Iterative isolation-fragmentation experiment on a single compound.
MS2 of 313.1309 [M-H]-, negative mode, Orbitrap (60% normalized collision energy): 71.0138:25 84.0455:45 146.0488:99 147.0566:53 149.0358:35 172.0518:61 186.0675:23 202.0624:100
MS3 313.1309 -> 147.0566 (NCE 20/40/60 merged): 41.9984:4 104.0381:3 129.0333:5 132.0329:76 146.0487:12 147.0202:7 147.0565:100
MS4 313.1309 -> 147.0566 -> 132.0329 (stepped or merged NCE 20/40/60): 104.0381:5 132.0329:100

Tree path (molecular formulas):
C16H17N4O3- -(C8H10N2O2)-> C8H7N2O- -(CH3)-> C7H4N2O-
1. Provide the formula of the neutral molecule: C16H18N4O3
2. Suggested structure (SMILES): CCc1nocc1CN(C)C(=O)c1ccc2[nH]c(=O)n(C)c2c1
